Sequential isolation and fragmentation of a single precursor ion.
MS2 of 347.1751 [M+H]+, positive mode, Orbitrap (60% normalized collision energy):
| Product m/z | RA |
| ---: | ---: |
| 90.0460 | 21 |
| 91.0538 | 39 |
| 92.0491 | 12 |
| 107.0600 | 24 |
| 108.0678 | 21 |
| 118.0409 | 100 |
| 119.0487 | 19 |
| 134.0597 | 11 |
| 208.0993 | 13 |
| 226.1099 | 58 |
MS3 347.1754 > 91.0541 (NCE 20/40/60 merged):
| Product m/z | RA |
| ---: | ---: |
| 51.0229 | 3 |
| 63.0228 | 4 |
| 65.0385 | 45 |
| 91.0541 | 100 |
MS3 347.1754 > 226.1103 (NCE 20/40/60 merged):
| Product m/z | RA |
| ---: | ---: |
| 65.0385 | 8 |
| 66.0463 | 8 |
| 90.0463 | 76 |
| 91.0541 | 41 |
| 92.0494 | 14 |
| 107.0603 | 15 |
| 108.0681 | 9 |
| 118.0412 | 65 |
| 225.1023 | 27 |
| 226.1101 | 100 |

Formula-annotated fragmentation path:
C22H23N2O2+ -(C15H16N2O2)-> C7H7+
C22H23N2O2+ -(C8H9O)-> C14H14N2O+
Q: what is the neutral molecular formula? C22H22N2O2
Any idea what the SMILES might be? Cc1ccc(OCc2ccc(C(=O)NCc3cccnc3)cc2)cc1C
